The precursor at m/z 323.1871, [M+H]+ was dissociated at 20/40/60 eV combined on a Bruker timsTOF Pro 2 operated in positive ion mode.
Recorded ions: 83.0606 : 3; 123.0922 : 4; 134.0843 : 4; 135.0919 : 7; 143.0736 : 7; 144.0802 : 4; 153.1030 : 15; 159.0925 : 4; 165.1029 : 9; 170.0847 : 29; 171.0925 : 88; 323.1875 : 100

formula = C19H22N4O
groups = aniline nitrogen, benzene ring, pyridine, imidazole
smiles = Cc1cc(NCC2CCOC2c2nccn2C)c2ccccc2n1
name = 2-methyl-N-{[(2R,3S)-2-(1-methyl-1H-imidazol-2-yl)oxolan-3-yl]methyl}quinolin-4-amine
